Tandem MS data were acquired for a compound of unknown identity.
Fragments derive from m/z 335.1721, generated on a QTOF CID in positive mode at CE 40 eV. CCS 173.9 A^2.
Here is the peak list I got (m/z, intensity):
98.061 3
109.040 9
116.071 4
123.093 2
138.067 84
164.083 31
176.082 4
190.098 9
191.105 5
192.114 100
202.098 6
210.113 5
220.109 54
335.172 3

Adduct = [M+H]+
Formula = C16H22N4O4
Rdbe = 8
Smiles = COc1ccnc(N2CCC(C(=O)N3CCC(C(=O)O)C3)CC2)n1
Name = 1-[1-(4-methoxypyrimidin-2-yl)piperidine-4-carbonyl]pyrrolidine-3-carboxylic acid
